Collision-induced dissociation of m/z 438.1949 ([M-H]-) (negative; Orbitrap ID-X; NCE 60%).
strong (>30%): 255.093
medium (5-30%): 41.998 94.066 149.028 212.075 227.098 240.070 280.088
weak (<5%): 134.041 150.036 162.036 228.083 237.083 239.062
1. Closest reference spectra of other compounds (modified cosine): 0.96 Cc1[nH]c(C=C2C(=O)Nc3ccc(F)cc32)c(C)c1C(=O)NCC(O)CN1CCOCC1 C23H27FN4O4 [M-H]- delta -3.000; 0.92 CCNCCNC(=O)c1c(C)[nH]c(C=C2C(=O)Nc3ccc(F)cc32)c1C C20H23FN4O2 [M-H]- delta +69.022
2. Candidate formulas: C23H26FN5O3 (+0.5 ppm), C25H30ClN3O2 (-1.1 ppm), C23H29N5O2S (-4.6 ppm); 62 CHNOPSFCl formulas within 5 ppm
3. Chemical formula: C23H26FN5O3
4. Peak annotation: 227.098 C14H12FN2-, 212.075 C13H9FN2-, 41.998 CNO-
5. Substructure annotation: amide; lactam; urea; benzene ring; pyrrolidine; aryl fluoride
6. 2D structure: Cc1[nH]c(C=C2C(=O)Nc3ccc(F)cc32)c(C)c1C(=O)NC1CCN(C(=O)N(C)C)C1
7. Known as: Vorolanib
